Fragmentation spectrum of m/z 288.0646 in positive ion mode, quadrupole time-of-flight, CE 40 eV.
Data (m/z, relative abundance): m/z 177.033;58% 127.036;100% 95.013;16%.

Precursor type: [M+H]+
Neutral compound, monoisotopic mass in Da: 287.0569
Which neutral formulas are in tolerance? C10H13N3O5S (-0.9 ppm), C13H9F4NO2 (+1.3 ppm), C12H14ClNO5 (+4.4 ppm); 45 CHNOPSFCl formulas within 10 ppm
Best-fit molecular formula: C13H9F4NO2
Top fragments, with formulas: 95.013 C5H3O2+
Propose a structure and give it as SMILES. O=C(NC(c1ccc(F)cc1)C(F)(F)F)c1ccco1
